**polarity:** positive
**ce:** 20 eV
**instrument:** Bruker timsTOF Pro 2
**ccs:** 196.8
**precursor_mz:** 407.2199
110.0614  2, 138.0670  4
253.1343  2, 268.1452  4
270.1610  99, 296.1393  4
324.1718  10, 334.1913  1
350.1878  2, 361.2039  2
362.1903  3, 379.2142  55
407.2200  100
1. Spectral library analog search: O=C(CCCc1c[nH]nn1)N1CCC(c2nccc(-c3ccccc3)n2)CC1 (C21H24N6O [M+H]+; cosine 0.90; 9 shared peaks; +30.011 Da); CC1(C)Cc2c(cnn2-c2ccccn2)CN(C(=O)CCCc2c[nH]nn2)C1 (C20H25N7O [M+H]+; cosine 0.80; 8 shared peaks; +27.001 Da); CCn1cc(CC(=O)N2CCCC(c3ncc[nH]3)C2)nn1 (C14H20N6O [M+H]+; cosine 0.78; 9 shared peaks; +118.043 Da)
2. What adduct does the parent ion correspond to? [M+H]+
3. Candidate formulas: C19H35FN2O2S2 (+0.6 ppm), C22H26N6O2 (+2.2 ppm), C20H36FO3PS (+4.8 ppm); 90 CHNOPSFCl formulas within 10 ppm
4. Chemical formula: C22H26N6O2
5. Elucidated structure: COc1ccccc1-c1ccnc(C2CCN(C(=O)CCCc3c[nH]nn3)CC2)n1
